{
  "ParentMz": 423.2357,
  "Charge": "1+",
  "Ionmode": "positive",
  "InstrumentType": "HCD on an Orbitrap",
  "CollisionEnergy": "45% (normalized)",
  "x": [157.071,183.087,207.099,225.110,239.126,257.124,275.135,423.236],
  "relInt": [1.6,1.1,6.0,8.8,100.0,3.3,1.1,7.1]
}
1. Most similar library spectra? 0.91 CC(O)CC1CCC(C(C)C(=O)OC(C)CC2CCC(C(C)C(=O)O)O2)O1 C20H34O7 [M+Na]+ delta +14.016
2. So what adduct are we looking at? [M+Na]+
3. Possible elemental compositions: C17H32F4N4O2 (+0.8 ppm), C21H36O7 (+0.9 ppm), C15H29FN10O2 (+1.5 ppm), C15H37FN6OS2 (+2.6 ppm); 30 CHNOPSFCl formulas within 5 ppm
4. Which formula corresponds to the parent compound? C21H36O7
5. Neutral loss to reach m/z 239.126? C10H16O3
6. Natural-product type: Polyketides / Polyethers / Macrotetrolides
7. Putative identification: Bonactin
8. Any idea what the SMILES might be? CCC(O)CC1CCC(C(C)C(=O)OC(C)CC2CCC(C(C)C(=O)O)O2)O1
9. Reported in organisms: Streptomyces griseus
